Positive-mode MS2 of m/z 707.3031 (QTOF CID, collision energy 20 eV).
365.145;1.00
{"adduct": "[2M+Na]+", "neutral_mass": "342.1555", "formula": "C17H21F3N2O2"}
